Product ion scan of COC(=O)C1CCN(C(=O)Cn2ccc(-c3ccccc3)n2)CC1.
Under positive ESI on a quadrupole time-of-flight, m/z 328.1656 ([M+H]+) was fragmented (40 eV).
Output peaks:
- SMALL, ≤ 5 %: 103.055 / 128.050 [C9H6N+] / 268.145 [C16H18N3O+]
- MEDIUM, 5–30 %: 82.066 [C5H8N+] / 113.060 [C6H9O2+] / 130.066 / 140.050 [C10H6N+] / 142.087 [C7H12NO2+] / 156.103 [C8H14NO2+] / 328.167 [C18H22N3O3+]
- LARGE, > 30 %: 157.076 [C10H9N2+]
